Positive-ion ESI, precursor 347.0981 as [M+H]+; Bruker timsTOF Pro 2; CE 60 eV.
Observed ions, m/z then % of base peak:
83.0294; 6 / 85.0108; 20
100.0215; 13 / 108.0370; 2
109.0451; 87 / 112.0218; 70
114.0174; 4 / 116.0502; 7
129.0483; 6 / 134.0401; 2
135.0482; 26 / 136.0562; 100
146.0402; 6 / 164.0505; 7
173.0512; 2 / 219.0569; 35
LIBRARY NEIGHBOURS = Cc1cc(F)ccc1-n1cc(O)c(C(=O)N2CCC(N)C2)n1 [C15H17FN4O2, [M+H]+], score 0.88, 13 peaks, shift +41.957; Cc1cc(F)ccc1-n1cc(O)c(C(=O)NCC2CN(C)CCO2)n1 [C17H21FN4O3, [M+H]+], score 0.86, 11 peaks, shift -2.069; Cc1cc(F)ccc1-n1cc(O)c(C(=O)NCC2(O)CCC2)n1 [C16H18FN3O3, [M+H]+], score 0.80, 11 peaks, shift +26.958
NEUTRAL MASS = 346.0900
CANDIDATE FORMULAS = C13H16F2N4O3S (-0.9 ppm), C16H15FN4O2S (+2.5 ppm), C11H16ClFN8S (+4.9 ppm), C14H25Cl2FO2S (-8.1 ppm); 100 CHNOPSFCl formulas within 10 ppm
FORMULA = C16H15FN4O2S
FRAGMENTS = 219.0569 C11H8FN2O2+, 129.0483 C5H9N2S+, 112.0218 C5H6NS+, 109.0451 C7H6F+, 100.0215 C4H6NS+
GROUPS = amide; benzene ring; pyrazole; thiazole; aryl fluoride
SMILES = Cc1cc(F)ccc1-n1cc(O)c(C(=O)NCCc2cscn2)n1
